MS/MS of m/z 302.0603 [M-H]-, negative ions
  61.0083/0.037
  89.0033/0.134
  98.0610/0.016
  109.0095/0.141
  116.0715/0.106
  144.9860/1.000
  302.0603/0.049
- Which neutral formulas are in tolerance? C13H15ClFNO4 (+0.7 ppm), C8H12F3N3O6 (-0.8 ppm), C12H7F2N7O (-1.4 ppm), C9H13F4N3O2S (+3.7 ppm); 27 CHNOPSFCl formulas within 5 ppm
- Deduce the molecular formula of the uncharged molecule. C13H15ClFNO4
- Product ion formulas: 144.9860 C6H3ClFO-; 109.0095 C6H2FO-; 89.0033 C6HO-
- Best-matching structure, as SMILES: CN(CCCC(=O)O)C(=O)COc1ccc(F)cc1Cl
- Which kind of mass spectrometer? Orbitrap ID-X, MSn scans merged into one pseudo-MS2
- CE: NCE 20/30/40/60 merged
